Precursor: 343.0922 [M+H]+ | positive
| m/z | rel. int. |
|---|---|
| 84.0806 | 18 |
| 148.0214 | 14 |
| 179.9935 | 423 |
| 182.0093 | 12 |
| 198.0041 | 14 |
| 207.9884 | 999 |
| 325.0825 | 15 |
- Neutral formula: C18H18N2OS2
- Formula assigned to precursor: C18H19N2OS2+
- What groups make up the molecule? amide, thioether, benzene ring, thiazole
- Structure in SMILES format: c1ccc2nc(SCC(=O)Nc3c(C)cccc3CC)sc2c1
- Instrument: Orbitrap ID-X
- Energy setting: NCE 30
